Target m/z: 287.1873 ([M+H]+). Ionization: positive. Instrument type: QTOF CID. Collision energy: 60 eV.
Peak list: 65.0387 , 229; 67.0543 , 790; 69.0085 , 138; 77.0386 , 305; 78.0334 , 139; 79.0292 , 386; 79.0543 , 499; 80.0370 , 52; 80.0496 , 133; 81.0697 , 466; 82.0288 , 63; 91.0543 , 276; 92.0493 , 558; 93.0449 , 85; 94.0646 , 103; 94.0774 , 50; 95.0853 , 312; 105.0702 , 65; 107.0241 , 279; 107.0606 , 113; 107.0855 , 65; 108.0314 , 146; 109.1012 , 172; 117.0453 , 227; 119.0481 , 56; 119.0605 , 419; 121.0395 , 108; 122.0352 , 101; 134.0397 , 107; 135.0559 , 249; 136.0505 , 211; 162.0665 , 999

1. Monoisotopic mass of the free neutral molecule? 286.1794
2. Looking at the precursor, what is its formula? C16H23N4O+
3. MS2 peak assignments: 162.0665 C8H8N3O+, 92.0493 C6H6N+, 67.0543 C5H7+
4. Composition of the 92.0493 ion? C6H6N+
5. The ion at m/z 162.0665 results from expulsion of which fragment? C8H15N
6. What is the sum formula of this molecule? C16H22N4O
7. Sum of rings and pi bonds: 8
8. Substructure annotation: urea
9. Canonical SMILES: O=C(Nc1ccc(C2CC2)nn1)N1CC2(CCCCC2)C1
10. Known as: N-(6-cyclopropylpyridazin-3-yl)-2-azaspiro[3.5]nonane-2-carboxamide
